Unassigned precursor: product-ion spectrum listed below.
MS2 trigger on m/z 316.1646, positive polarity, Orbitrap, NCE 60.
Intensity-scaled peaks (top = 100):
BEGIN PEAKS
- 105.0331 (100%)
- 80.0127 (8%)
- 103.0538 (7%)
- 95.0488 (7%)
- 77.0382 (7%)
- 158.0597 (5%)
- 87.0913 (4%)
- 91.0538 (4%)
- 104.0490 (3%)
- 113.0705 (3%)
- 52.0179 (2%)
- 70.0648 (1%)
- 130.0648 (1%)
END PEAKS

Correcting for [M+H]+, the parent compound comes out at 316.1646 - 1.0073 = 315.1573 Da.
Even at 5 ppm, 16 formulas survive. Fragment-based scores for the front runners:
C11H22N7O2P +0.2 ppm, 97%
C10H18FN9O2 +1.8 ppm, 97%
C17H21N3O3 -3.1 ppm, 100%
C15H20F3N3O +4.7 ppm, 97%
Chosen: C17H21N3O3. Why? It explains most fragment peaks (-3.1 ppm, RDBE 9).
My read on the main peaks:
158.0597 C10H8NO+, loss of C7H14N2O2
87.0913 C4H11N2+, loss of C13H11NO3
80.0127 C4H2NO+, loss of C13H20N2O2
77.0382 C6H5+, loss of C11H17N3O3; phenyl
Possible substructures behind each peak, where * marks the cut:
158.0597 *Cc1cnoc1-c1ccccc1
87.0913 *N1CCN(*)CC1
80.0127 *Cc1cnoc1*
77.0382 *c1ccccc1
On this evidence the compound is ETHYL 4-[(5-PHENYL-1,2-OXAZOL-4-YL)METHYL]PIPERAZINE-1-CARBOXYLATE (C17H21N3O3), SMILES CCOC(=O)N1CCN(Cc2cnoc2-c2ccccc2)CC1.
